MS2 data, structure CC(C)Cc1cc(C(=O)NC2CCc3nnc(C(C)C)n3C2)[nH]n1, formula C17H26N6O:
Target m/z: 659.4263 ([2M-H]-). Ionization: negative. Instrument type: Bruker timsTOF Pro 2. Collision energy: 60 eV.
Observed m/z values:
Mid (5-30%): [123.0931, 166.1000, 205.1105, 206.1305]
High (30-100%): [329.2103]
CCS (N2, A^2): 276.4
